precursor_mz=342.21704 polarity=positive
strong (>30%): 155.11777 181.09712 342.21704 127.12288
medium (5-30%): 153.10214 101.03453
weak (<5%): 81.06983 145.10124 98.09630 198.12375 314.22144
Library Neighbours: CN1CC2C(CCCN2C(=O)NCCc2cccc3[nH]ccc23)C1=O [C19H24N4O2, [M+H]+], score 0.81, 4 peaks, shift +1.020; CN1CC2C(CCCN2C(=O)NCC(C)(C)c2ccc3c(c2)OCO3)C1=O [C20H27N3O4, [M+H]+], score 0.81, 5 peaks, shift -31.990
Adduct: [M+H]+
Neutral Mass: 341.2103
Formula: C20H27N3O2
Fragments: 181.09712 C9H13N2O2+, 155.11777 C8H15N2O+, 153.10214 C8H13N2O+, 127.12288 C7H15N2+, 101.03453 C3H5N2O2+, 81.06983 C6H9+
Smiles: CC1(CNC(=O)N2CC(=O)NC3CCCCC32)Cc2ccccc2C1
Name: N-[(2-methyl-2,3-dihydro-1H-inden-2-yl)methyl]-3-oxo-decahydroquinoxaline-1-carboxamide
Instrument: Orbitrap ID-X
Collision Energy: NCE 20%
